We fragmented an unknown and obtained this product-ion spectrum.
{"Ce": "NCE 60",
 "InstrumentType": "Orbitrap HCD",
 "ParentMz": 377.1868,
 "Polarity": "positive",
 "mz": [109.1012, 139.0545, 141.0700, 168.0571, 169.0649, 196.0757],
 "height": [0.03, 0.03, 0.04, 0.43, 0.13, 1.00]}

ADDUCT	[M+H]+
FORMULA	C23H24N2O3
SMILES	CC12CCC(C(=O)N(CNc3ccc4c(c3)oc3ccccc34)C1=O)C2(C)C
